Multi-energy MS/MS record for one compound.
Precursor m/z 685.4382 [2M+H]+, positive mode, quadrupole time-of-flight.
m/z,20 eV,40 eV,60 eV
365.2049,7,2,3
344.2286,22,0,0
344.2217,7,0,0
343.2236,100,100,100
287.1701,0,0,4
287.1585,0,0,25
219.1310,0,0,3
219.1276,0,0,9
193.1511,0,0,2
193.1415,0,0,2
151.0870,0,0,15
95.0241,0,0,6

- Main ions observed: 343.2236 C18H27N6O+, 151.0870 C8H11N2O+
- Molecular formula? C18H26N6O
- Structural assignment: CC(C)(C)n1cc(C(=O)N2CCCC(c3nnc4n3CCC4)C2)cn1
